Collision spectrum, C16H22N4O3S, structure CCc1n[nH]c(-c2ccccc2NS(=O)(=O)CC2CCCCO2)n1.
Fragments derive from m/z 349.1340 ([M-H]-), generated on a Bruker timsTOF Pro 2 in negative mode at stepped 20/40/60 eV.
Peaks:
|mz|I(rel)|
|:---|:---|
|117.0464|0.05|
|172.0757|0.16|
|185.0835|0.03|
|186.0916|0.34|
|187.0990|1.00|
|349.1345|0.67|
